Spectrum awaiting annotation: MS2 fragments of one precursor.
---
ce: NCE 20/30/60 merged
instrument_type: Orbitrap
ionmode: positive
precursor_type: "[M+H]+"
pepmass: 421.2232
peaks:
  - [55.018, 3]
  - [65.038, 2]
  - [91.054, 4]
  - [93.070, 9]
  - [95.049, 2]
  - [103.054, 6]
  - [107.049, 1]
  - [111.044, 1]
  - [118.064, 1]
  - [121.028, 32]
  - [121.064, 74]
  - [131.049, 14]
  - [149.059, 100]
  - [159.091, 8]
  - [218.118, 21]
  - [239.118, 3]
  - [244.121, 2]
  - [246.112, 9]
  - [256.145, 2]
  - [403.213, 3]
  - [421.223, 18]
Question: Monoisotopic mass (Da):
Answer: 420.2161
Question: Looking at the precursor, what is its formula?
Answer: C24H29N4O3+
Question: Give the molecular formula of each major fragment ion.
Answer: 246.112 C14H16NO3+; 218.118 C13H16NO2+; 159.091 C10H11N2+; 149.059 C9H9O2+; 131.049 C9H7O+; 121.064 C8H9O+; 121.028 C7H5O2+; 93.070 C7H9+
Question: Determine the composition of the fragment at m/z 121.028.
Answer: C7H5O2+
Question: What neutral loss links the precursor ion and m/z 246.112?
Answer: C10H13N3
Question: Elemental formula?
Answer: C24H28N4O3
Question: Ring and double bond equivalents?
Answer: 13
Question: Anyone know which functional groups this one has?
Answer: amide; benzene ring; pyrrolidine; imidazole
Question: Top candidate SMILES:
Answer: CCOc1ccccc1C(=O)N1CCCC1C(=O)NCc1nc2ccccc2n1CC
